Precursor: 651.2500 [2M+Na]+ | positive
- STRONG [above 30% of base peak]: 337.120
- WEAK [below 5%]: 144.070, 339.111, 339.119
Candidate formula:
C14H22N2O4S
Which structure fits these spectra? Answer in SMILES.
COC1CCCN(S(=O)(=O)N2CCCC2c2ccco2)C1
Which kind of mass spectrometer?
Bruker timsTOF Pro 2
Which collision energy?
60 eV
CCS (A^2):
239.9
